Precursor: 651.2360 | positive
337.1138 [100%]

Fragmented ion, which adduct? [2M+Na]+
MONOISOTOPIC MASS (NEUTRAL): 314.1242
What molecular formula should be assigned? C15H17F3N2O2
Assign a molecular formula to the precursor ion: C30H34F6N4NaO4+
Which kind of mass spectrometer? Bruker timsTOF Pro 2
Collision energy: stepped 20/40/60 eV
CCS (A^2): 237.4
